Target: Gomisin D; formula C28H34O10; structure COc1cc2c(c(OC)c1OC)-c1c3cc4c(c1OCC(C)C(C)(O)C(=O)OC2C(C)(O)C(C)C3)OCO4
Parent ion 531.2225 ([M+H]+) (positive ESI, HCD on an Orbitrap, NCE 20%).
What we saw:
strong: 383.1488 [C22H23O6+]; 401.1593 [C22H25O7+]. medium: 85.0642 [C5H9O+]; 177.0542; 341.1014; 352.1307 [C21H20O5+]; 357.1330; 371.1485 [C21H23O6+]; 485.2162 [C27H33O8+]. weak: 353.1372 [C21H21O5+]; 391.2284; 451.2475.
